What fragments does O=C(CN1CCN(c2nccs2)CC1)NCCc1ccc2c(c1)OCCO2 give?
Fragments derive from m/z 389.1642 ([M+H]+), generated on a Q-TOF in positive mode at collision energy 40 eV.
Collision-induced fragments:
large [> 30 %]: 182.0751 127.0329 82.0654
medium [5–30 %]: 153.0484 101.0169 163.0758 139.0323 80.0496
small [≤ 5 %]: 125.0161 100.0219 389.1659
CCS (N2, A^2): 184.2
